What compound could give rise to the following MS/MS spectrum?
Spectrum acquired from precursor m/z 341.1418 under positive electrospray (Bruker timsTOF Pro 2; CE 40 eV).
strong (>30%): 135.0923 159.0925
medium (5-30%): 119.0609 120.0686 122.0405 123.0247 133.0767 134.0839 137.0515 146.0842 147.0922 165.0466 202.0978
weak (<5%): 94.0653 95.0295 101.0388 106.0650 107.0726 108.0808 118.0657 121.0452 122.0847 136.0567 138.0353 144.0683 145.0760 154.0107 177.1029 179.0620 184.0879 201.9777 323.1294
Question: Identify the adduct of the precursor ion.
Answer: [M+H]+
Question: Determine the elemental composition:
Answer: C18H17FN4O2
Question: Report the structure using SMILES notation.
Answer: CC(=O)N(C)c1ccccc1NCc1nnc(-c2ccc(F)cc2)o1
